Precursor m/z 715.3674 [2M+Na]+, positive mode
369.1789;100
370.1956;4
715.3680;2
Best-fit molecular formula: C19H26N2O4
Annotate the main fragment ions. 369.1789 C19H26N2NaO4+
Instrument: Bruker timsTOF Pro 2
Energy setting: 20/40/60 eV combined
